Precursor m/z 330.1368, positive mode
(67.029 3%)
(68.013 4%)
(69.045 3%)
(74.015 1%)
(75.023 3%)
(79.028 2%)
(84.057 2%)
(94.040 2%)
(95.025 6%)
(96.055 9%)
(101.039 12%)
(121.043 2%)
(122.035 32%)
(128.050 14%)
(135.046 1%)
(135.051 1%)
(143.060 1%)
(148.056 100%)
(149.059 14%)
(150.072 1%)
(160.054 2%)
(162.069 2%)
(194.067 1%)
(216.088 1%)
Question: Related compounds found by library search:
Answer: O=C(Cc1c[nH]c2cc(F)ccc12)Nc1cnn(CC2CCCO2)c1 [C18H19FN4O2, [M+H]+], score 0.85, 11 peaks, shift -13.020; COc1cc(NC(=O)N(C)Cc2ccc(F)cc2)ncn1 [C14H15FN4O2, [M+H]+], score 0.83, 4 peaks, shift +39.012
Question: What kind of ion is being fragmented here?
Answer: [M+H]+
Question: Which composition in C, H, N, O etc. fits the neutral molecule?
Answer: C16H16FN5O2
Question: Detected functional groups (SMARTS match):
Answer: amide; benzene ring; indole; pyrazole; aryl fluoride
Question: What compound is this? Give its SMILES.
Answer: CNC(=O)Cn1cc(NC(=O)Cc2c[nH]c3cc(F)ccc23)cn1
Question: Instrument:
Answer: Bruker timsTOF Pro 2
Question: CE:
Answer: 60 eV
Question: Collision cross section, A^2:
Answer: 183.5
